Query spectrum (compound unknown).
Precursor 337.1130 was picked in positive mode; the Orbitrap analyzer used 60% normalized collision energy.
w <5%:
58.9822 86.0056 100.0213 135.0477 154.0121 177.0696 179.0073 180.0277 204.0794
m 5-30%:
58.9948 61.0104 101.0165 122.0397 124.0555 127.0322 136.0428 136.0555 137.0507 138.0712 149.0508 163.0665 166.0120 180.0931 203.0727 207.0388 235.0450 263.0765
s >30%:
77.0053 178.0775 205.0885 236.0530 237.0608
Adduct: [M+H]+
Neutral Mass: 336.1056
Precursor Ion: C15H18FN4O2S+
Fragments: 237.0608 C10H10FN4S+, 235.0450 C10H8FN4S+, 205.0885 C10H10FN4+, 124.0555 C7H7FN+, 77.0053 C2H5OS+
Formula: C15H17FN4O2S
Rdbe: 9
Groups: ester; aniline nitrogen; thioether; benzene ring; aryl fluoride
Smiles: CCOC(=O)C(C)Sc1nnc2n1CCN2c1ccc(F)cc1
